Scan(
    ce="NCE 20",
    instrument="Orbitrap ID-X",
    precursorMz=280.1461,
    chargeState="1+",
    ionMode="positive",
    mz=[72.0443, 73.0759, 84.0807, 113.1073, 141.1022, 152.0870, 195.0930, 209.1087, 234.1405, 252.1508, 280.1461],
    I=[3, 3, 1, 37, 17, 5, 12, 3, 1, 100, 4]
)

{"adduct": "[M+H]+", "formula": "C14H18FN3O2", "smiles": "CCC1C(=O)NCCN1CC(=O)Nc1cccc(F)c1", "name": "2-(2-ethyl-3-oxopiperazin-1-yl)-N-(3-fluorophenyl)acetamide"}
